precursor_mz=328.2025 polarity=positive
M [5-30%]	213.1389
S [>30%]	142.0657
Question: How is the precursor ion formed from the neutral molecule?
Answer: [M+H]+
Question: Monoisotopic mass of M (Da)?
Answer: 327.1947
Question: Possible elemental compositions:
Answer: C19H25N3O2 (+1.7 ppm), C14H31FNO4P (-6.9 ppm), C14H23F2N7 (-9.4 ppm); 27 CHNOPSFCl formulas within 10 ppm
Question: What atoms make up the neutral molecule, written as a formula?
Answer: C19H25N3O2
Question: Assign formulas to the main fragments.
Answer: 213.1389 C14H17N2+, 142.0657 C10H8N+
Question: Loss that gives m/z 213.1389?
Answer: C5H9NO2
Question: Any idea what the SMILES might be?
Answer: CC(C)C(NCc1cccc2cccnc12)C(=O)N1CCOCC1
Question: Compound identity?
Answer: 3-methyl-1-(morpholin-4-yl)-2-{[(quinolin-8-yl)methyl]amino}butan-1-one
Question: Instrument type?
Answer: Bruker timsTOF Pro 2
Question: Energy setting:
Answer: 40 eV
Question: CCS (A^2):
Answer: 179.8
